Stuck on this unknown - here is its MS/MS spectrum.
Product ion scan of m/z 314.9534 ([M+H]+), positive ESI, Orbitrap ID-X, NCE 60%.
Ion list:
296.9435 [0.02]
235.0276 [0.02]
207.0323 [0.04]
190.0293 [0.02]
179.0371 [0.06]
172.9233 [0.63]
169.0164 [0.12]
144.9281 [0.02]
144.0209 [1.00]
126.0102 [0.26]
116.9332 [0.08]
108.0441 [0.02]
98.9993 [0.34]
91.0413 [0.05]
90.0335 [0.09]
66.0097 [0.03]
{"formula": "C11H8BrClN2O2", "smiles": "Cc1nc(NC(=O)c2ccc(Br)o2)ccc1Cl", "name": "5-bromo-N-(5-chloro-6-methyl-2-pyridinyl)-2-furamide"}
